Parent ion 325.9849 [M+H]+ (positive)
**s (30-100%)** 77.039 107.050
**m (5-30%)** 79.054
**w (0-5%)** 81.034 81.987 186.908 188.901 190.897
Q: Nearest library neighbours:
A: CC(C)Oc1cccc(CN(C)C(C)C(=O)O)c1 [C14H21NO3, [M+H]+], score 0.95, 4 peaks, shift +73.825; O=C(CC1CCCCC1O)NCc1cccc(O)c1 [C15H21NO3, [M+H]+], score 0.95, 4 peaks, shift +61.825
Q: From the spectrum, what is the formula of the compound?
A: C13H12BrNO2S
Q: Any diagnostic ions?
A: 77.039 = phenyl
Q: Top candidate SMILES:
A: CN(Cc1cccc(O)c1)C(=O)c1csc(Br)c1
Q: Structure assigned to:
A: 5-bromo-N-[(3-hydroxyphenyl)methyl]-N-methylthiophene-3-carboxamide
Q: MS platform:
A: Bruker timsTOF Pro 2
Q: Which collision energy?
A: 60 eV
Q: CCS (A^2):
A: 165.7
